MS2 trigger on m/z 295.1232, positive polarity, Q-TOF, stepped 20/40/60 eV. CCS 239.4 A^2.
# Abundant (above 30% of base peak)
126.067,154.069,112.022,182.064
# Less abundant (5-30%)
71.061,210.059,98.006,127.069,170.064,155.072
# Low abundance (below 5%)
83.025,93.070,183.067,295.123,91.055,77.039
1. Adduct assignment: [M+H]+
2. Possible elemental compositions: C13H18N4O2S (+3.0 ppm), C18H15FN2O (-3.1 ppm), C20H19Cl (-5.5 ppm), C12H22O6S (+7.5 ppm); 32 CHNOPSFCl formulas within 10 ppm
3. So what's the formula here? C13H18N4O2S
4. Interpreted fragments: 182.064 C9H12NOS+, 154.069 C8H12NS+, 126.067 C5H8N3O+, 112.022 C5H6NS+, 98.006 C4H4NS+
5. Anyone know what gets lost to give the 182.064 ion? C4H7N3O
6. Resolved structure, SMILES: C(c1nc(N(C)C)no1)n1c2c(sc1=O)CC(C)CC2
